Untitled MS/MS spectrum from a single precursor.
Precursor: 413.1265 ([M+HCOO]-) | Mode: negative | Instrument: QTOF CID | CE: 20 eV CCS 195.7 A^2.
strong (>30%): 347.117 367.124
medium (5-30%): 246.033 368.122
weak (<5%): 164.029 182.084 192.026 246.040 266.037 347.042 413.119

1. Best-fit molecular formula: C18H22ClFN2O3
2. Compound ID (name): N-[(1R,2S)-2-(2-chloro-6-fluorophenyl)cyclopropyl]-4-(4-hydroxypiperidin-1-yl)-4-oxobutanamide
3. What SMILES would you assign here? C1(O)CCN(C(=O)CCC(=O)NC2CC2c2c(F)cccc2Cl)CC1
